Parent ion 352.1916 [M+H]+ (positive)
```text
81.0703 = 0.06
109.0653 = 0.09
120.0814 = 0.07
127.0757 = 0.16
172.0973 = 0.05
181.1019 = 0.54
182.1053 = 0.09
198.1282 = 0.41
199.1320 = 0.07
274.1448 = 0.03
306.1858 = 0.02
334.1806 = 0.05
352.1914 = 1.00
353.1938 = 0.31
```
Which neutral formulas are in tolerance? C13H27FN5O3P (+2.2 ppm), C22H25NO3 (+2.5 ppm), C9H25ClF3N9 (-8.6 ppm); 37 CHNOPSFCl formulas within 10 ppm
Provide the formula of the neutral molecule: C22H25NO3
Inferred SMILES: OC(=O)C1CCC(C(=O)NCC(c2ccccc2)c2ccccc2)CC1
Instrument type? Bruker timsTOF Pro 2
Which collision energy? 20 eV
Collision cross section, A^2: 192.4
